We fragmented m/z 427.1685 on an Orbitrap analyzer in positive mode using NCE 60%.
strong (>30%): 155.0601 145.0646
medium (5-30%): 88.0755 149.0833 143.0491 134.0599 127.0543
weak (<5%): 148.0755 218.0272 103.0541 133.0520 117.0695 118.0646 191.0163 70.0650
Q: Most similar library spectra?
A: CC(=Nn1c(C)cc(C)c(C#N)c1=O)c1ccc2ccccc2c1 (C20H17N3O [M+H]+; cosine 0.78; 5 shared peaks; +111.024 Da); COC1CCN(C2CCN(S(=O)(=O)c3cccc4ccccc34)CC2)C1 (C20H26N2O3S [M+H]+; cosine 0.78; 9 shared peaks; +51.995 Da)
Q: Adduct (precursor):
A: [M+H]+
Q: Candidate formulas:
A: C23H26N2O4S (-0.2 ppm), C31H22O2 (-1.8 ppm), C20H27FN2O5S (-2.9 ppm), C27H18N6 (+4.5 ppm); 100 CHNOPSFCl formulas within 5 ppm
Q: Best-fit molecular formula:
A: C23H26N2O4S
Q: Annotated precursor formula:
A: C23H27N2O4S+
Q: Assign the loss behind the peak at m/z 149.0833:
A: C14H16NO3S
Q: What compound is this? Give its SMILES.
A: COc1cccc(C(CNS(=O)(=O)c2cccc3ccccc23)N2CCOCC2)c1
